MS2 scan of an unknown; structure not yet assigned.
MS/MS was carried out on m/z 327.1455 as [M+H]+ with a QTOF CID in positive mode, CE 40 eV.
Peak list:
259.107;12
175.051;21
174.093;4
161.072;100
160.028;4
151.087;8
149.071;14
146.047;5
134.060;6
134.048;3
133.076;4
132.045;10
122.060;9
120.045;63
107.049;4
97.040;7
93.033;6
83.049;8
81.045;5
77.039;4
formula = C17H18N4O3
smiles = COc1ccccc1-c1noc(C2OCCC2Cn2ccnc2)n1
